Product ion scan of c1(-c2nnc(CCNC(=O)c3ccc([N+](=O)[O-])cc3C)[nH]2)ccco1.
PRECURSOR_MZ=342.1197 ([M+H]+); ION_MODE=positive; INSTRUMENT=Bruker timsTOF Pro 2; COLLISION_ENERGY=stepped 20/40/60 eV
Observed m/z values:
77.0385:3[C6H5+] 78.0466:12 81.0448:4[C4H5N2+] 89.0385:16[C7H5+] 90.0464:18[C7H6+] 105.0337:20[C7H5O+] 106.0414:41[C5H4N3+] 118.0417:63[C6H4N3+] 134.0366:15[C6H4N3O+] 134.0719:17[C7H8N3+] 162.0669:100[C8H8N3O+] 164.0349:87[C8H6NO3+] 324.1096:18[C16H14N5O3+] 342.1204:87[C16H16N5O4+]
Collision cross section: 183.4
